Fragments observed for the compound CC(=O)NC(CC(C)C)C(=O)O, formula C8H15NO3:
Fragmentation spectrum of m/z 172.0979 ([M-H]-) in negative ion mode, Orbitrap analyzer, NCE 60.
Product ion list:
41.0029 : 58 | 41.9981 : 54 | 58.0293 : 54 | 66.0345 : 25 | 130.0869 : 100
